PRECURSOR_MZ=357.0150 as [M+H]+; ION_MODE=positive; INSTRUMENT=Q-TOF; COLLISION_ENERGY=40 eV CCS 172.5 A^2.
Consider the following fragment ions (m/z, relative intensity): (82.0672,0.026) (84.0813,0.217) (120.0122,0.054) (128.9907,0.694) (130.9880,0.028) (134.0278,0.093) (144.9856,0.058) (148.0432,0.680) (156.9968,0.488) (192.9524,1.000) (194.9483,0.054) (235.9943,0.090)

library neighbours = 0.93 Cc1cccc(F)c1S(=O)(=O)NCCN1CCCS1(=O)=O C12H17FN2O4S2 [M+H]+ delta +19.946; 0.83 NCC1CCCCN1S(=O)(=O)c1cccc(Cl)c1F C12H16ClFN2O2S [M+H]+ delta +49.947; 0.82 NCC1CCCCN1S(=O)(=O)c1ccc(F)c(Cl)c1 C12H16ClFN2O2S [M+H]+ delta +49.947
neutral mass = 356.0068
candidate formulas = C11H14ClFN2O4S2 (+2.7 ppm), C12H6F6N2O2S (+6.5 ppm), C7H12Cl2F2N4O6 (-6.9 ppm), C12H4F4N6OS (-7.4 ppm), C9H14Cl2N6OS2 (+8.3 ppm); 167 CHNOPSFCl formulas within 10 ppm
formula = C11H14ClFN2O4S2
fragments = 235.9943 C8H8ClFNO2S+, 148.0432 C5H10NO2S+, 134.0278 C4H8NO2S+, 128.9907 C6H3ClF+, 84.0813 C5H10N+
rdbe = 5
name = 3-chloro-N-[2-(1,1-dioxo-1lambda6,2-thiazolidin-2-yl)ethyl]-2-fluorobenzene-1-sulfonamide
smiles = O=S(=O)(NCCN1CCCS1(=O)=O)c1cccc(Cl)c1F
